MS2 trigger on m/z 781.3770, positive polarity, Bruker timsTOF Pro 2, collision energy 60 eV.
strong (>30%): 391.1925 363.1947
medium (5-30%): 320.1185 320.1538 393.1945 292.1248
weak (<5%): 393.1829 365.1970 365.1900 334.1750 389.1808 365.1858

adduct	[2M+H]+
formula	C18H26N6O2S
rdbe	9
